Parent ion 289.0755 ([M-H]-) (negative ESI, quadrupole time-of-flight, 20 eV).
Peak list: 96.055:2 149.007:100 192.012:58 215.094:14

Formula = C13H14N4O2S
Fragments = 192.012 C9H6NO2S-; 149.007 C8H5OS-
Smiles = Cn1ccc(NC(=O)c2ccccc2SCC(N)=O)n1
